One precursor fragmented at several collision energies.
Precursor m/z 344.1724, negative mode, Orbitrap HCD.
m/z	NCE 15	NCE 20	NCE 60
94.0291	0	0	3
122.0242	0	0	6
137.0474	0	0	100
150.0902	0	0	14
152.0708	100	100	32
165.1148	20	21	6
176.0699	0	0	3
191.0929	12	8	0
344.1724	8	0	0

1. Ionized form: [M-H]-
2. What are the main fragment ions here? 191.0929 C9H11N4O-, 165.1148 C8H13N4-, 152.0708 C8H10NO2-, 150.0902 C7H10N4-
3. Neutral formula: C17H23N5O3
4. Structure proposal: COc1cc(NC(=O)Nc2c(C)nc(N(C)C)nc2C)cc(OC)c1
